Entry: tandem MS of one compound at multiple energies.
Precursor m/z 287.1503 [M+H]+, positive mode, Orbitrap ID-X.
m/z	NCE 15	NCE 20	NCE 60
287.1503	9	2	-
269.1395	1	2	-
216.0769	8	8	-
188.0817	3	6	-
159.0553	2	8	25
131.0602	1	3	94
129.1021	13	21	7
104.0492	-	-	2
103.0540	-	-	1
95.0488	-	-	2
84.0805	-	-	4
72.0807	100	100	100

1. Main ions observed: 159.0553 C9H7N2O+, 131.0602 C8H7N2+, 129.1021 C6H13N2O+, 72.0807 C4H10N+
2. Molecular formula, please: C15H18N4O2
3. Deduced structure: O=C(Cc1ccc2[nH]ncc2c1)NCC(=O)N1CCCC1
